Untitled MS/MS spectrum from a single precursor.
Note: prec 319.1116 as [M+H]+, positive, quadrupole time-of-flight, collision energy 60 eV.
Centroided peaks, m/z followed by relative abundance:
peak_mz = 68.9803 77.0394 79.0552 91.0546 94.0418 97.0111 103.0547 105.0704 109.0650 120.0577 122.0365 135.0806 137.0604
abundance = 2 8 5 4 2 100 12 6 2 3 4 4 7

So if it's [M+H]+, the molecule itself is 319.1116 - 1.0073 = 318.1043 Da.
Formula: C16H18N2O3S, +1.6 ppm, RDBE 9 (one of 64 candidates at 10 ppm).
Observed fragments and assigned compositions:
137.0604 C8H9O2+, loss of C8H10N2OS
105.0704 C8H9+, loss of C8H10N2O3S
103.0547 C8H7+, loss of C8H12N2O3S
97.0111 C5H5S+, loss of C11H14N2O3
77.0394 C6H5+, loss of C10H14N2O3S; phenyl
Record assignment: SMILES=COc1cccc2c1OCC(NC(=O)NCc1cccs1)C2; formula=C16H18N2O3S
